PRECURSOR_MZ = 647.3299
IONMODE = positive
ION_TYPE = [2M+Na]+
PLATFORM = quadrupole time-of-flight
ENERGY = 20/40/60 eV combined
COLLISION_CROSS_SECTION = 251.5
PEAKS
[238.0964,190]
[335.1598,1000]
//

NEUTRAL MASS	312.1699
FORMULA	C16H20N6O
SMILES	C1N(c2nc(C)ccc2C#N)CCCC1(O)Cc1nncn1C
